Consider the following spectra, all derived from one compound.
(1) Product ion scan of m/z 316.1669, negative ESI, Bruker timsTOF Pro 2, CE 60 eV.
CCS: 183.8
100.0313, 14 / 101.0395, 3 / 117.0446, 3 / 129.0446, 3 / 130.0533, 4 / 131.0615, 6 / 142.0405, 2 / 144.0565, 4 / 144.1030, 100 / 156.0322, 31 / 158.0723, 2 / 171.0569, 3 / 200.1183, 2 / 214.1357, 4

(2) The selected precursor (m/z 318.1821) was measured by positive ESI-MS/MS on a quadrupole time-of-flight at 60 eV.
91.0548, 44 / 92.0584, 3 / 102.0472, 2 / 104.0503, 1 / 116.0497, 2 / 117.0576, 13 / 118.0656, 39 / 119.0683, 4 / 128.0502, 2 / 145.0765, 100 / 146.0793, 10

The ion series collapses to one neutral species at 317.1742 from 316.1669 as [M-H]-, 317.1748 from 318.1821 as [M+H]+.
Q: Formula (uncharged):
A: C17H23N3O3
Q: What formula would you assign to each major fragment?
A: from the [M+H]+ precursor, 145.0765 C9H9N2+; 118.0656 C8H8N+; 117.0576 C8H7N+
Q: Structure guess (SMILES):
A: Cn1nc(CC(=O)N(CC(=O)O)CC(C)(C)C)c2ccccc21
